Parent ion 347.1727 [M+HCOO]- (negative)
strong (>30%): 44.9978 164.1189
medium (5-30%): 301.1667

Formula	C16H22N4O2
Groups	urea; piperidine; furan; pyrazole
Smiles	Cc1cc(C2CCCN(C(=O)NCCc3ccco3)C2)n[nH]1
Instrument	Orbitrap ID-X
Collision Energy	20% (normalized)
